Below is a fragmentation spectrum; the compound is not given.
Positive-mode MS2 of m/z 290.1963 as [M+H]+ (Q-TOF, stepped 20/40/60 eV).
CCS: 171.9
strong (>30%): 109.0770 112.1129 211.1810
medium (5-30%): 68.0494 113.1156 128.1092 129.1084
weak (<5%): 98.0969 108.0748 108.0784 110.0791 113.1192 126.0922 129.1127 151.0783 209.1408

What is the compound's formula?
C15H23N5O
Structural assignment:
Cc1nn(C)cc1CNC1CCCOC1c1cnn(C)c1
